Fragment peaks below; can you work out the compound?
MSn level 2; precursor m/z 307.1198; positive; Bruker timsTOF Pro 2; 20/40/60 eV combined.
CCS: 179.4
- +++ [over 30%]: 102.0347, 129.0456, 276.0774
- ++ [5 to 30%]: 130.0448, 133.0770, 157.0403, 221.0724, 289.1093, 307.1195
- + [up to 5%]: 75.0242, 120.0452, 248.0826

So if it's [M+H]+, the molecule itself is 307.1198 - 1.0073 = 306.1125 Da.
The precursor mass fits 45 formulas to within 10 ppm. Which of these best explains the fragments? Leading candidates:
C10H14N10S +0.5 ppm, 91%
C14H15FN4O3 -1.0 ppm, 93%
C17H14N4O2 +2.8 ppm, 95%
C12H15ClN8 +5.6 ppm, 89%
C10H11FN10O +7.8 ppm, 95%
Candidate C17H14N4O2 preferred (+2.8 ppm, RDBE 13); candidates such as C10H11FN10O achieve the same coverage only with more heteroatom kinds.
Top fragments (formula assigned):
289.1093 C17H13N4O+, loss of water (H2O)
276.0774 C16H10N3O2+, loss of methylamine (CH5N)
248.0826 C15H10N3O+, loss of C2H5NO
157.0403 C9H5N2O+, loss of C8H10N2O
133.0770 C8H9N2+, loss of C9H6N2O2
129.0456 C8H5N2+, loss of C9H10N2O2
120.0452 C7H6NO+, loss of C10H9N3O
102.0347 C7H4N+, loss of C10H11N3O2
Fragment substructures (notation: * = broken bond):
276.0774 *C(=O)c1cccc(NC(=O)c2cnc3ccccc3n2)c1
248.0826 *c1cccc(NC(=O)c2cnc3ccccc3n2)c1
157.0403 *C(=O)c1cnc2ccccc2n1
129.0456 *c1cnc2ccccc2n1
Structure: CNC(=O)c1cccc(NC(=O)c2cnc3ccccc3n2)c1 (C17H14N4O2).
